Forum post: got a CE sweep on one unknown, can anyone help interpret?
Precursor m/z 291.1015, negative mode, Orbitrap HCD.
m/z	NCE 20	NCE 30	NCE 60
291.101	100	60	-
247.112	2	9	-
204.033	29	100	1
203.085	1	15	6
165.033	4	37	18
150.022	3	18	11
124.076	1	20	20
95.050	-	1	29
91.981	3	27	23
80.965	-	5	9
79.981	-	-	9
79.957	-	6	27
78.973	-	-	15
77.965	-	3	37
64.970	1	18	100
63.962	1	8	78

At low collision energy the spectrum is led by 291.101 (C11H19N2O5S-); at high energy, 64.970 (HO2S-) takes over.
1. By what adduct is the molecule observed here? [M-H]-
2. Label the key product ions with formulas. 204.033 C7H10NO4S-, 203.085 C8H15N2O2S-, 165.033 C4H9N2O3S-, 150.022 C4H8NO3S-, 124.076 C7H10NO-, 95.050 C6H7O-, 91.981 CH2NO2S-, 79.957 O3S-
3. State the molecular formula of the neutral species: C11H20N2O5S
4. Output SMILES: O=C(O)CCC1CCN(S(=O)(=O)N2CCOCC2)C1
